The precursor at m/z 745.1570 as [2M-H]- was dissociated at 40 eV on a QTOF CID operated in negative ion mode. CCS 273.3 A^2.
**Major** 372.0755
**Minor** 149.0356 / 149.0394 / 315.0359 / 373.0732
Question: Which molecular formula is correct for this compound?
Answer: C18H16ClN3O4
Question: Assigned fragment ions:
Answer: 372.0755 C18H15ClN3O4-
Question: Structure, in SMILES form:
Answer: CC(=O)NC(CC(=O)Nc1ccc2oc(=O)[nH]c2c1)c1ccc(Cl)cc1
